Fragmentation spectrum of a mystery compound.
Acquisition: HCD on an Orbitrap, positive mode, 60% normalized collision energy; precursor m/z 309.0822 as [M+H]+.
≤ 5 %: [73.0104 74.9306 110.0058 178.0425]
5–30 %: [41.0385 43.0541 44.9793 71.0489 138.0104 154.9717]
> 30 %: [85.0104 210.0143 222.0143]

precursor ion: C15H18ClN2OS+
fragments: 222.0143 C11H9ClNS+, 210.0143 C10H9ClNS+, 71.0489 C4H7O+, 43.0541 C3H7+, 41.0385 C3H5+
formula: C15H17ClN2OS
rdbe: 8
class: Azoles / Thiazoles
smiles: CCCC(=O)NCCc1csc(-c2ccc(Cl)cc2)n1
name: Azoramide
